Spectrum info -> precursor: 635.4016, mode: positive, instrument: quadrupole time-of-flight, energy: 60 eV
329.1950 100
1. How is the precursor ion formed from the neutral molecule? [2M+Na]+
2. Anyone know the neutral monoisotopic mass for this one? 306.2056
3. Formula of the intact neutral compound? C16H26N4O2
4. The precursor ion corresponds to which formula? C32H52N8NaO4+
5. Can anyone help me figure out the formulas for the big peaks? 329.1950 C16H26N4NaO2+
